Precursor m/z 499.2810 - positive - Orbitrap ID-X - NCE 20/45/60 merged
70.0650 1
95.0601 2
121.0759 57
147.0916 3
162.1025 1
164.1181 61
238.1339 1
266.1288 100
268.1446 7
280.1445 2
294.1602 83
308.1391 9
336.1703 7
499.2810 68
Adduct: [M+H]+
Neutral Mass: 498.2743
Candidate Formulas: C21H44ClN4O5P (-0.1 ppm), C29H34N6O2 (-1.2 ppm), C21H41ClF2N6OS (+3.6 ppm), C23H47ClN2O3S2 (+4.1 ppm); 81 CHNOPSFCl formulas within 5 ppm
Formula: C29H34N6O2
Precursor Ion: C29H35N6O2+
Fragments: 294.1602 C18H20N3O+, 266.1288 C16H16N3O+, 164.1181 C9H14N3+
Smiles: CCOc1nc2c(c(C)nn2-c2cccc(C)c2)c(C)c1CCC(=O)N1CCN(c2ccccn2)CC1
